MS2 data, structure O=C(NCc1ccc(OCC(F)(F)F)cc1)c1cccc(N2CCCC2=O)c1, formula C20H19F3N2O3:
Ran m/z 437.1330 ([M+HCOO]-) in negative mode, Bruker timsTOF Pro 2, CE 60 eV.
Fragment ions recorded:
Mass = 118.030 120.045 121.031 147.033 160.078 307.109
norm. int. = 49 100 4 4 8 67
assignment = [C7H4NO-] [C7H6NO-] - [C8H5NO2-] - [C18H15N2O3-]
Collision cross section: 208.0
